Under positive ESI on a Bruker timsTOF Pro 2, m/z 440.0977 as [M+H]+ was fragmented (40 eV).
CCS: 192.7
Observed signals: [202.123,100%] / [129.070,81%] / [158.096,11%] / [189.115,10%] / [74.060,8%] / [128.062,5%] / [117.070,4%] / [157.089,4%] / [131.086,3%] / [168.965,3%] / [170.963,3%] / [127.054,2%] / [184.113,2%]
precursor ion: C22H23BrN3O2+
fragments: 202.123 C13H16NO+; 189.115 C12H15NO+; 158.096 C11H12N+; 129.070 C10H9+; 74.060 C3H8NO+
formula: C22H22BrN3O2
smiles: Brc1cccc(Cc2noc(CN3CCOC4(CCc5ccccc54)C3)n2)c1
name: 4'-({3-[(3-bromophenyl)methyl]-1,2,4-oxadiazol-5-yl}methyl)-2,3-dihydrospiro[indene-1,2'-morpholine]
